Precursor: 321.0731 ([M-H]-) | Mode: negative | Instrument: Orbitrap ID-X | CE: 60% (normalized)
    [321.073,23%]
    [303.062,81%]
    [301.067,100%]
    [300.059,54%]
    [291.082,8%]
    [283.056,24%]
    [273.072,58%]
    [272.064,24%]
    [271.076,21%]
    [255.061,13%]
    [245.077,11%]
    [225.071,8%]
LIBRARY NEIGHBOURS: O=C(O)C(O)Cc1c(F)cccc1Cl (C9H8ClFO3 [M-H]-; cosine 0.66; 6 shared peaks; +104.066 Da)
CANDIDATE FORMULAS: C20H12F2O2 (-0.5 ppm), C15H18N2O2S2 (-1.8 ppm), C15H13ClF2N4 (+2.2 ppm), C11H15FN2O8 (-2.7 ppm), C11H21ClF2O4S (-4.2 ppm); 44 CHNOPSFCl formulas within 5 ppm
FORMULA: C20H12F2O2
PRECURSOR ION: C20H11F2O2-
SMILES: Oc1c(F)cc2ccccc2c1-c1c(O)c(F)cc2ccccc12
NAME: (S)-3,3'-Difluoro-[1,1'-binaphthalene]-2,2'-diol
